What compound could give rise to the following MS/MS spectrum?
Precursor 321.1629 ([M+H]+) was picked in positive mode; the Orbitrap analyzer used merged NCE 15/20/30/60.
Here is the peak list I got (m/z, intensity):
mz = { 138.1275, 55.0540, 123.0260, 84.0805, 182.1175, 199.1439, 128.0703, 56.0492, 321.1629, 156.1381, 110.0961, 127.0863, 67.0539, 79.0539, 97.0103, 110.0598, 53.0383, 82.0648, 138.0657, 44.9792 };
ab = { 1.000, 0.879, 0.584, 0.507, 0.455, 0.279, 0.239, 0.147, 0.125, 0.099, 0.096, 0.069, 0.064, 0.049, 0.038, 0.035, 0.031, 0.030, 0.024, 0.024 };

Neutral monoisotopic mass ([M+H]+): 321.1629 - 1.0073 = 320.1556 Da
Even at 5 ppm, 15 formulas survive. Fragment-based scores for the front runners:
C17H24N2O2S -0.7 ppm, 99%
C14H22F2N2O4 +2.7 ppm, 86%
C10H24N8S2 -2.8 ppm, 90%
C10H21FN8OS +4.1 ppm, 95%
C14H25FN2O3S -4.3 ppm, 99%
Result: C17H24N2O2S (-0.7 ppm, RDBE 7). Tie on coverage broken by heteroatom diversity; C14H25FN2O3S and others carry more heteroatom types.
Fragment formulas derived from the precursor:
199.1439 C10H19N2O2+, loss of C7H6S
182.1175 C10H16NO2+, loss of C7H9NS
156.1381 C9H18NO+, loss of C8H7NOS
138.1275 C9H16N+, loss of C8H9NO2S
128.0703 C6H10NO2+, loss of C11H15NS
123.0260 C7H7S+, loss of C10H18N2O2
84.0805 C5H10N+, loss of C12H15NO2S; tetrahydropyridinium (piperidine type)
56.0492 C3H6N+, loss of C14H19NO2S
55.0540 C4H7+, loss of C13H18N2O2S
Parts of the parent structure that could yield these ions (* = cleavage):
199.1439 *NC(=O)N1CCC(OC2CCC2)CC1
182.1175 *C(=O)N1CCC(OC2CCC2)CC1
156.1381 *N1CCC(OC2CCC2)CC1
128.0703 *OC1CCN(C(*)=O)CC1
Here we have rac-4-cyclobutoxy-N-[(1R,2S)-2-(thiophen-3-yl)cyclopropyl]piperidine-1-carboxamide, C17H24N2O2S, whose SMILES is O=C(NC1CC1c1ccsc1)N1CCC(OC2CCC2)CC1.
